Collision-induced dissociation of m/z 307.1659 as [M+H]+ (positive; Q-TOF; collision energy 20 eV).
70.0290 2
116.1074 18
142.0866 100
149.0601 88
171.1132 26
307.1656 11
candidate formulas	C16H22N2O4 (+2.2 ppm), C14H24F2N2OS (+2.9 ppm), C14H27FN2S2 (-4.4 ppm), C14H19FN6O (-5.9 ppm); 24 CHNOPSFCl formulas within 10 ppm
formula	C16H22N2O4
fragments	171.1132 C8H15N2O2+, 149.0601 C9H9O2+, 142.0866 C7H12NO2+, 116.1074 C6H14NO+
rdbe	7
smiles	CCC1CN(C(=O)NCc2ccc3c(c2)OCCO3)CCO1
name	N-[(2,3-dihydro-1,4-benzodioxin-6-yl)methyl]-2-ethylmorpholine-4-carboxamide
